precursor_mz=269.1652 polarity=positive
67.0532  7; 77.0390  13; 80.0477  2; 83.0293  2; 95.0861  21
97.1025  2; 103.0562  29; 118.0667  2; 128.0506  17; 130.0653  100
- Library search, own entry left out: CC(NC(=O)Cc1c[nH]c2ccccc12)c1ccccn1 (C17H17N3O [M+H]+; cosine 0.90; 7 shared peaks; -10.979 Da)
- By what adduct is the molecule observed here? [M+H]+
- Formula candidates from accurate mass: C17H20N2O (+1.3 ppm), C9H24N4O3S (+3.8 ppm), C15H25O2P (-4.8 ppm), C10H17FN8 (+7.1 ppm); 14 CHNOPSFCl formulas within 10 ppm
- MolecularFormula: C17H20N2O
- Note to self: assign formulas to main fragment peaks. 130.0653 C9H8N+, 128.0506 C9H6N+, 103.0562 C8H7+, 95.0861 C7H11+, 77.0390 C6H5+
- Do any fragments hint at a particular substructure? 77.0390 = phenyl
- Candidate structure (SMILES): O=C(NCc1cc2ccccc2[nH]1)C1CC2CCC1C2
- So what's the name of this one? N-[(1H-indol-2-yl)methyl]bicyclo[2.2.1]heptane-2-carboxamide
- Instrument: Bruker timsTOF Pro 2
- CE: 60 eV
- Collision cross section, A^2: 166.4
